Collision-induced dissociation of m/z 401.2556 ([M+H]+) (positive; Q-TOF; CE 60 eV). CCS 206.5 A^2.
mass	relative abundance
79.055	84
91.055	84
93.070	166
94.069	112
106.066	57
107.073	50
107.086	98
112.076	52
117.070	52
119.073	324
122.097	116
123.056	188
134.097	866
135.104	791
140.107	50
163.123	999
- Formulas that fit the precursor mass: C22H32N4O3 (+2.2 ppm), C20H34F2N4S (+2.7 ppm), C22H40O2S2 (+3.4 ppm), C15H37N4O6P (+8.1 ppm), C16H37FN4O4S (-9.1 ppm); 52 CHNOPSFCl formulas within 10 ppm
- Anyone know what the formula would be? C22H32N4O3
- Structure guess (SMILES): CCOC1(c2nc(C3CCCO3)no2)CCN(Cc2cccc(C(C)C)n2)CC1
